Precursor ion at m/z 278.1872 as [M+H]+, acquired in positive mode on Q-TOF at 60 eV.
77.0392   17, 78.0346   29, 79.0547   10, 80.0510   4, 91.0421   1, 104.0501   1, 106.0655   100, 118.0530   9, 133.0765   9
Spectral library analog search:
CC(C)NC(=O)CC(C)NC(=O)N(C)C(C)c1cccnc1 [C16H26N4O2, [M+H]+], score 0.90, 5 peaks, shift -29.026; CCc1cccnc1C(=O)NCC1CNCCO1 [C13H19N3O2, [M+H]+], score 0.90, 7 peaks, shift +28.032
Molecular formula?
C15H23N3O2
MS2 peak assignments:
133.0765 C8H9N2+, 118.0530 C7H6N2+, 106.0655 C7H8N+, 80.0510 C5H6N+, 79.0547 C6H7+, 78.0346 C5H4N+, 77.0392 C6H5+
Assigned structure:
CCc1cccnc1C(=O)NCC(C)N1CCOCC1
